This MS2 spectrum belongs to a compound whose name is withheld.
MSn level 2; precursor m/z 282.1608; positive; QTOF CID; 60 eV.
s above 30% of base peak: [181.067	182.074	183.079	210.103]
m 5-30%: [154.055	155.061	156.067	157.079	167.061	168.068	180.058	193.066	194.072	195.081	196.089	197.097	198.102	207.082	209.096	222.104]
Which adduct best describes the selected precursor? [M+H]+
Based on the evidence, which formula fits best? C17H19N3O
Give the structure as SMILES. CCc1cccc2c(N3CCCC(O)C3)c(C#N)cnc12
